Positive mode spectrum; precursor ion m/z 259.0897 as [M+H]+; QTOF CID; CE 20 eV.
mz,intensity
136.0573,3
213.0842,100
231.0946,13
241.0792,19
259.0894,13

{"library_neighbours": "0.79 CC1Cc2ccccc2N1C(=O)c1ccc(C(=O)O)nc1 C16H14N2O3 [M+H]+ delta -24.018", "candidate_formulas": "C8H13F3N2O4 (-1.2 ppm), C11H12F2N2O3 (+3.2 ppm), C8H17Cl2FN4 (+3.8 ppm), C10H17ClF2O3 (-3.9 ppm), C15H15O2P (+5.6 ppm); 25 CHNOPSFCl formulas within 10 ppm", "formula": "C11H12F2N2O3", "groups": "carboxylic acid; amide; pyridine", "smiles": "c1cc(C(=O)N(CC)CC(F)F)cc(C(=O)O)n1"}
